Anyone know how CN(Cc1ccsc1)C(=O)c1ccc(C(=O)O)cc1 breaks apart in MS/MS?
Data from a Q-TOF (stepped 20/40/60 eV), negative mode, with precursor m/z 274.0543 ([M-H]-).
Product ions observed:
230.0647 -- 100 "C13H12NOS-" / 274.0548 -- 21 "C14H12NO3S-"
134.0612 -- 10 "C8H8NO-" / 76.0327 -- 8 "C6H4-"
133.0535 -- 6 "C8H7NO-"
